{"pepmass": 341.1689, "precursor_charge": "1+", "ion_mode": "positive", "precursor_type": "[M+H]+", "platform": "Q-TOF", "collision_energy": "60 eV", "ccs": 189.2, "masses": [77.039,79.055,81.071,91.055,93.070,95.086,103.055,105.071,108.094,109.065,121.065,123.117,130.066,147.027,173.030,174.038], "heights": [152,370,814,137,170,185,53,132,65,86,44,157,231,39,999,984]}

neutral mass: 340.1609
formula: C20H24N2OS
rdbe: 10
name: 2,2-dimethyl-3-(2-methylprop-1-en-1-yl)-N-[phenyl(1,3-thiazol-2-yl)methyl]cyclopropane-1-carboxamide
smiles: CC(C)=CC1C(C(=O)NC(c2ccccc2)c2nccs2)C1(C)C
